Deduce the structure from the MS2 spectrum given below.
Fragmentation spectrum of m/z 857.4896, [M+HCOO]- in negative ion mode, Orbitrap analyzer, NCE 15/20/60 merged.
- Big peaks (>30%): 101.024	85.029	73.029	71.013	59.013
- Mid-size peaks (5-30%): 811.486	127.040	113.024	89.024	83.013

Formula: C43H72O14
Smiles: COC1C=C2C3CC(C)(C)CCC3(CO)C(O)CC2(C)C2(C)CCC3C(C)(CO)C(OC4OC(C)C(O)C(OC5OC(CO)C(O)C(O)C5O)C4O)CCC3(C)C12
